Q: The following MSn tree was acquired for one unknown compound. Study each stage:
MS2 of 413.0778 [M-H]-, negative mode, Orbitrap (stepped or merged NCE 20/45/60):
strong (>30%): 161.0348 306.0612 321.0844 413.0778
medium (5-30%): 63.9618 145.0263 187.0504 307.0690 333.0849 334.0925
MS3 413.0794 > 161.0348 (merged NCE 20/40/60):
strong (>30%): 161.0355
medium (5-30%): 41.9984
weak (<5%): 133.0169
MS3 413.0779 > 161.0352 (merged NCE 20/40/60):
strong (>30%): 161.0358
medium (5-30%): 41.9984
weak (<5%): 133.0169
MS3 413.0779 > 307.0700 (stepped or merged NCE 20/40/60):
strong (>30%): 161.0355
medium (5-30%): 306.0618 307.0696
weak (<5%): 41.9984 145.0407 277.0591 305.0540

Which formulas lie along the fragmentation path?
C18H16F3N2O4S- -(C10H11F3O2S)-> C8H5N2O2-
C18H16F3N2O4S- -(C10H11F3O2S)-> C8H5N2O2-
C18H16F3N2O4S- -(C3H6O2S)-> C15H10F3N2O2-
Determine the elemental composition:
C18H17F3N2O4S
Tentative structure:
COc1ccc(N2CCCS2(=O)=O)cc1NC(=O)c1cccc(C(F)(F)F)c1
